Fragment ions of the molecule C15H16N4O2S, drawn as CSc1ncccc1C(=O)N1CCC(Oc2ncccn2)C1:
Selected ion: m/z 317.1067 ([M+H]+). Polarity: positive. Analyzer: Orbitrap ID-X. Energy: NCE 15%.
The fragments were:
152.0163 = 100, 221.0743 = 79, 317.1063 = 29, 97.0395 = 6
